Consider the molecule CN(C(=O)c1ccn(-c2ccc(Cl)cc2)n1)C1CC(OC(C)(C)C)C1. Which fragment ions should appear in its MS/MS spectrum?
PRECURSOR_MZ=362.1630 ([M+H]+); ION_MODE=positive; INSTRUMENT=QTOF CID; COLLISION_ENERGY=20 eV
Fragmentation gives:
Mass	Int.	ion
109.102	3	C8H13+
205.017	28	C10H6ClN2O+
236.060	100	C11H11ClN3O+
288.091	3	C15H15ClN3O+
306.102	66	C15H17ClN3O2+
362.163	48	C19H25ClN3O2+
CCS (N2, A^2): 286.3
